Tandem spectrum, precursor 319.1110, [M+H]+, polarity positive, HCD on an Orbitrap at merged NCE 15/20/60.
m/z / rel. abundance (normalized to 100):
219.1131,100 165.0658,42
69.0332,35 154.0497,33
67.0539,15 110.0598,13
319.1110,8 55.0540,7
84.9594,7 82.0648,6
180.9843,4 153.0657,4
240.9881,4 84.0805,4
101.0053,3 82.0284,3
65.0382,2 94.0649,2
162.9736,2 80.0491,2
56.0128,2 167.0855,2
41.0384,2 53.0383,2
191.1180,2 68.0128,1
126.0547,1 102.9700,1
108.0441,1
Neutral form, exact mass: 318.1038. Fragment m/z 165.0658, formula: C8H9N2O2+. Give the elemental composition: C16H18N2O3S. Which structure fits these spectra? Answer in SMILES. O=C(c1cc(C2CC2)on1)N1CCC(Oc2ccsc2)CC1.
